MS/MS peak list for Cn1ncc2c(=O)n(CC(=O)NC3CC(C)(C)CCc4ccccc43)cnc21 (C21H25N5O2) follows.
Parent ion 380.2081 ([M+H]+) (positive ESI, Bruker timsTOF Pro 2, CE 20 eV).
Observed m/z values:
117.0704 (30) [C9H9+] 131.0845 (12) [C10H11+] 173.1328 (89) [C13H17+] 191.0567 (39) [C8H7N4O2+] 208.0761 (3) 208.0817 (4) [C8H10N5O2+] 208.0872 (8) 380.2075 (100) [C21H26N5O2+]
